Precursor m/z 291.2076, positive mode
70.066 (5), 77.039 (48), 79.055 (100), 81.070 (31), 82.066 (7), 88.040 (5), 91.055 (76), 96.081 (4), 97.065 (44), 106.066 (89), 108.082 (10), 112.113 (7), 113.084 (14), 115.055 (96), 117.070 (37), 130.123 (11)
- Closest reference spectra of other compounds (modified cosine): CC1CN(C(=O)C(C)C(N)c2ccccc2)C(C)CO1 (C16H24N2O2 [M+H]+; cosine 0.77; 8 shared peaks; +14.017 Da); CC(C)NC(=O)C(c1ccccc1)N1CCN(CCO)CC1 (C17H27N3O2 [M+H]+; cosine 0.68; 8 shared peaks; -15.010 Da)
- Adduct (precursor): [M+H]+
- Formula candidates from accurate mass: C10H26N8S (+0.7 ppm), C17H26N2O2 (+3.1 ppm), C16H31ClO2 (-3.2 ppm), C12H24F2N6 (-9.4 ppm); 9 CHNOPSFCl formulas within 10 ppm
- Identify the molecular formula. C17H26N2O2
- Fragment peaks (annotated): 117.070 C9H9+; 115.055 C9H7+; 106.066 C7H8N+; 97.065 C6H9O+; 91.055 C7H7+; 81.070 C6H9+; 79.055 C6H7+; 77.039 C6H5+
- Unsaturation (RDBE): 6
- Structural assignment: C1(CN(C)C(=O)C(C)C(N)c2ccccc2)CCCCO1
- Which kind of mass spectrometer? Bruker timsTOF Pro 2
- Which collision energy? 60 eV
- Collision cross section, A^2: 167.9
